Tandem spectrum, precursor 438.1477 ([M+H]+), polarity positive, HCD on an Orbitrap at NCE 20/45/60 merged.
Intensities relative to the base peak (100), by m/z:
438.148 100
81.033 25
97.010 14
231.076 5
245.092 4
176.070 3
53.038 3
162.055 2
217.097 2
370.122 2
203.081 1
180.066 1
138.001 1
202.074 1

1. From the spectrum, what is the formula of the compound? C23H23N3O4S
2. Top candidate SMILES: COc1ccc(OC)c(-c2cc(C(=O)N(Cc3ccsc3)Cc3ccco3)n(C)n2)c1
